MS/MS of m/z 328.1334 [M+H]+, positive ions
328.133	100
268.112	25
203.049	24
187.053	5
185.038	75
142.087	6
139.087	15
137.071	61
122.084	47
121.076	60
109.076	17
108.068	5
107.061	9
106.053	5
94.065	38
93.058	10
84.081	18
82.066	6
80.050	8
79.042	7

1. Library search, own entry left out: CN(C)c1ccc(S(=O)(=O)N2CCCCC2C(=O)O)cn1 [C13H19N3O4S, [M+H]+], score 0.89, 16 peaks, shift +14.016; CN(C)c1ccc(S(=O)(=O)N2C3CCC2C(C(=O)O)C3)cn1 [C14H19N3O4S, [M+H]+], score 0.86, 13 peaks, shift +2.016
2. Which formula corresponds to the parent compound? C14H21N3O4S
3. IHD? 6
4. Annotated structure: CN(C)c1ccc(S(=O)(=O)N2CCCCC2CC(=O)O)cn1
5. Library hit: 2-(1-{[6-(dimethylamino)pyridin-3-yl]sulfonyl}piperidin-2-yl)acetic acid
6. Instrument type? Bruker timsTOF Pro 2
7. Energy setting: 20/40/60 eV combined
8. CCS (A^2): 173.6
